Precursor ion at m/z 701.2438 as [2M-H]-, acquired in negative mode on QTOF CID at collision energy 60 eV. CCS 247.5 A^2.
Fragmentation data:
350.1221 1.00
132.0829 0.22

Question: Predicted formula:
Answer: C16H21N3O4S
Question: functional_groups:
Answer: carboxylic acid; aniline nitrogen; sulfonamide; benzene ring; imidazole
Question: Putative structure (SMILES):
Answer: CCn1cc(S(=O)(=O)Nc2ccc(CC(C)C(=O)O)cc2)nc1C
